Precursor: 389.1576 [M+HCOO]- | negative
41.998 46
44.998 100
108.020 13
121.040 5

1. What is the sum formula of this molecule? C16H20N6O3
2. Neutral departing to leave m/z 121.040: C11H16N4O4
3. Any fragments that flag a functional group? 41.998 = cyanate
4. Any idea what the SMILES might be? NC(=O)c1ccc(C(=O)Nc2cnn(CCN3CCOCC3)c2)nc1
5. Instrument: Orbitrap ID-X
6. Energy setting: NCE 60
